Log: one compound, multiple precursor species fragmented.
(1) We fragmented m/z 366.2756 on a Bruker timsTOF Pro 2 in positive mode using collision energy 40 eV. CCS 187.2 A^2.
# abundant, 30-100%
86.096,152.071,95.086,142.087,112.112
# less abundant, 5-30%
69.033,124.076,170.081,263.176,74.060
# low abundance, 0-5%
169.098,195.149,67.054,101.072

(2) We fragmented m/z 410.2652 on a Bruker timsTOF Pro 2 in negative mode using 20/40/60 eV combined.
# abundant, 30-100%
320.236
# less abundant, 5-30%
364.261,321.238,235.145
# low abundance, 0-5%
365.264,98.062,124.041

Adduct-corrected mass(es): 365.2683 from 366.2756 as [M+H]+, 365.2670 from 410.2652 as [M+HCOO]-.
Formula	C20H35N3O3
Fragments	from the [M+HCOO]- precursor, 364.261 C20H34N3O3-; 320.236 C18H30N3O2-; 235.145 C13H19N2O2-
Smiles	CC(O)C(NC(=O)C1CC1)C(=O)NCC1(N2CCCCC2)CCCCC1
